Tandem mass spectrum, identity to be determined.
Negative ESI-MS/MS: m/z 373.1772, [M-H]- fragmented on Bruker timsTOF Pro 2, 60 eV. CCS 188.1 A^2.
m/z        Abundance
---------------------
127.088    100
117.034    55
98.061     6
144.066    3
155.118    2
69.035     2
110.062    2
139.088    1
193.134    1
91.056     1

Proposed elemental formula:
C20H26N2O5
Structure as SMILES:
O=C(Cc1ccccc1)N1CCCC(C(=O)N2CCC(O)(C(=O)O)CC2)C1
